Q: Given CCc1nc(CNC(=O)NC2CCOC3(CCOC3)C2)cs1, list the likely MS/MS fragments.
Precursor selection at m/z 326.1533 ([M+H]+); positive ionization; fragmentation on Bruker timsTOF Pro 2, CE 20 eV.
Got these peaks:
(126.038 0.381) [C6H8NS+]; (128.034 0.022); (143.064 1.000) [C6H11N2S+]; (145.060 0.043); (158.118 0.036) [C8H16NO2+]; (169.044 0.210) [C7H9N2OS+]; (326.154 0.153) [C15H24N3O3S+]
CCS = 181.0
